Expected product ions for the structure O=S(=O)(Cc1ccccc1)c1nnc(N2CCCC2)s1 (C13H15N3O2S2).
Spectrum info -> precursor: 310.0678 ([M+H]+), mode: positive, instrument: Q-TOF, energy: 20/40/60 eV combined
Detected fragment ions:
- mz 71.9916 abund 2
- mz 91.0555 abund 99
- mz 97.0772 abund 17
- mz 102.0385 abund 12
- mz 114.0382 abund 6
- mz 246.1071 abund 100
- mz 310.0684 abund 59
